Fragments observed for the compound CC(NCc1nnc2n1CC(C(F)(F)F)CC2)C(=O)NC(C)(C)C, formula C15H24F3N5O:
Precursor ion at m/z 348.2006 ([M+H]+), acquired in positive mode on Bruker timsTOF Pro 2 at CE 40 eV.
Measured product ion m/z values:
+++ over 30%: 192.0752 [C7H9F3N3+] / 204.0751 [C8H9F3N3+] / 247.1171 [C10H14F3N4+]. ++ 5 to 30%: 101.0713 [C4H9N2O+]. + up to 5%: 73.0762 [C3H9N2+] / 157.1347 [C8H17N2O+].
